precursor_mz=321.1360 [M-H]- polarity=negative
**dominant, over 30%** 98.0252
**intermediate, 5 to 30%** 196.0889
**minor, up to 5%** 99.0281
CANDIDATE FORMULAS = C11H23F4N2O2P (-0.2 ppm), C18H18N4O2 (+0.9 ppm), C17H23ClN2O2 (-4.7 ppm); 40 CHNOPSFCl formulas within 10 ppm
FORMULA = C18H18N4O2
SMILES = Cc1cc(C)c2ncc(C#N)c(NCCN3C(=O)CCC3=O)c2c1
INSTRUMENT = Bruker timsTOF Pro 2
COLLISION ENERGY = 40 eV
CCS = 176.5
